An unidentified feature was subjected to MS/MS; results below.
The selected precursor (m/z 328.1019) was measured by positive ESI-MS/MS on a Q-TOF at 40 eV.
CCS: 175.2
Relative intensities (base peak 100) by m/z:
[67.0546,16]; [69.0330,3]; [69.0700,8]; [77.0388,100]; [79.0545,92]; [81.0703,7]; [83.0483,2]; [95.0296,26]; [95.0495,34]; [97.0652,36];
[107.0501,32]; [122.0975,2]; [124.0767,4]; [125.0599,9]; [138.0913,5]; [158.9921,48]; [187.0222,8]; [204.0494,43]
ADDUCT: [M+H]+
NEUTRAL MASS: 327.0941
PRECURSOR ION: C15H19FNO4S+
FRAGMENTS: 204.0494 C8H11FNO2S+; 158.9921 C6H4FO2S+; 97.0652 C6H9O+; 79.0545 C6H7+; 77.0388 C6H5+
DIAGNOSTIC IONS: 77.0388 = phenyl
FORMULA: C15H18FNO4S
RDBE: 7
GROUPS: amide, benzene ring, aryl fluoride
SMILES: O=C(NCCS(=O)(=O)c1ccc(F)cc1)C1CC12CCOC2
